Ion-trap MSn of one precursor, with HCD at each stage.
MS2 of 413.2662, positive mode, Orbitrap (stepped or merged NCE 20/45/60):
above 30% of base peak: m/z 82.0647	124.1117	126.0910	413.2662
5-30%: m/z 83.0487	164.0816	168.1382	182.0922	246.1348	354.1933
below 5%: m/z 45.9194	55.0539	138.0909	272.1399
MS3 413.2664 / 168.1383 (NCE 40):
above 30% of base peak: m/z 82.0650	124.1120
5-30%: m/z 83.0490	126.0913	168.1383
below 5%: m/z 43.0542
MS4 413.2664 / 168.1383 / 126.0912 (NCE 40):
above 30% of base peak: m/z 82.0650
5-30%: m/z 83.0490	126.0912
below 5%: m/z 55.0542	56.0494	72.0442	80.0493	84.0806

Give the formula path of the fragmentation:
C22H33N6O2+, minus C12H15N5O gives C10H18NO+, minus C3H6 gives C7H12NO+
1. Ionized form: [M+H]+
2. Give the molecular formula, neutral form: C22H32N6O2
3. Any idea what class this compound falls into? Piperidines
4. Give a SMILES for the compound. CC(C)N1CCC(CC(=O)N2CCc3c(c(-c4nc(C5CC5)no4)nn3C)C2)CC1
